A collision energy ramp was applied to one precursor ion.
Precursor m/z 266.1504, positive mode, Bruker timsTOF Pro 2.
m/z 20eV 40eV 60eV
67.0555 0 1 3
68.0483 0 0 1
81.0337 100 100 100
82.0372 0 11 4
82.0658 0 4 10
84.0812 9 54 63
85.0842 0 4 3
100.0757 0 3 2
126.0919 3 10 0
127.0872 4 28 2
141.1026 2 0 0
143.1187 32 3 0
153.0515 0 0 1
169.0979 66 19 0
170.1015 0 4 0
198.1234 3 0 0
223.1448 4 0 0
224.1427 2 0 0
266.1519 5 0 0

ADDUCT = [M+H]+
FRAGMENTS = 169.0979 C8H13N2O2+, 143.1187 C7H15N2O+, 127.0872 C6H11N2O+, 84.0812 C5H10N+, 81.0337 C5H5O+
FORMULA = C13H19N3O3
SMILES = CC(=O)NC1CCCN(C(=O)NCc2ccco2)C1
NAME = 3-acetamido-N-[(furan-2-yl)methyl]piperidine-1-carboxamide
